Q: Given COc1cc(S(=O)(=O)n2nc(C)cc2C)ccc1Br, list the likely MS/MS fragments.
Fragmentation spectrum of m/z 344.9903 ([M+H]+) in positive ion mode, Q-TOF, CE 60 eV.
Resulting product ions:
**LARGE [>30%]** 78.047 [C6H6+]; 154.950 [C6H4Br+]; 169.937 [C6H3BrO+]
**MEDIUM [5-30%]** 75.024 [C6H3+]; 76.031 [C6H4+]; 77.039 [C6H5+]; 79.019; 107.013; 141.941 [C5H3Br+]
Collision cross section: 165.6
